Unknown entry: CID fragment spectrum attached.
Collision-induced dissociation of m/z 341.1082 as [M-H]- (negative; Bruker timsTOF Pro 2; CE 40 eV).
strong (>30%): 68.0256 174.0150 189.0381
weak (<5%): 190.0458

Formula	C17H18N4O2S
Smiles	COc1ccc(-c2csc(CNC(=O)C(C)n3cncn3)c2)cc1
Name	N-{[4-(4-methoxyphenyl)thiophen-2-yl]methyl}-2-(1H-1,2,4-triazol-1-yl)propanamide
